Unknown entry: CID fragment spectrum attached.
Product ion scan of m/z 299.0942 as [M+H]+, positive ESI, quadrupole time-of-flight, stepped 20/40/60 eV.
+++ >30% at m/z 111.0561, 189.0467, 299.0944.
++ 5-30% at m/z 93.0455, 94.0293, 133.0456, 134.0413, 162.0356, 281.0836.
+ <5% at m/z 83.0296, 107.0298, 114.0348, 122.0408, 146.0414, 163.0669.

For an [M+H]+ ion, the uncharged species has mass 299.0942 - 1.0073 = 298.0869 Da.
Elemental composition C15H11FN4O2 (+1.1 ppm, RDBE 12), picked from 44 formulas within 10 ppm.
Explained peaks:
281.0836 C15H10FN4O+, loss of water (H2O)
189.0467 C10H6FN2O+, loss of C5H6N2O
94.0293 C5H4NO+, loss of C10H8FN3O
Explained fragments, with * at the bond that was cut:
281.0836 *c1cccnc1NC(=O)c1c[nH]nc1-c1ccccc1F
189.0467 *C(=O)c1c[nH]nc1-c1ccccc1F
94.0293 *c1ncccc1O
The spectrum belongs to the C15H11FN4O2 compound O=C(Nc1ncccc1O)c1c[nH]nc1-c1ccccc1F.
